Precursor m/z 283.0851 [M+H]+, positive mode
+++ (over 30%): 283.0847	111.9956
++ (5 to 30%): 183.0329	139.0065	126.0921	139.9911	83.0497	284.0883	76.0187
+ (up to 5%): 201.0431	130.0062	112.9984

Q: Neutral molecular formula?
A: C13H15ClN2O3
Q: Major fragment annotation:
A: 183.0329 C8H8ClN2O+; 139.0065 C6H4ClN2+; 111.9956 C5H3ClN+
Q: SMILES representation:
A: O=C(c1ccc(Cl)cn1)N1CCOCC12CCOC2
Q: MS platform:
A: Bruker timsTOF Pro 2
Q: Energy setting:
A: stepped 20/40/60 eV
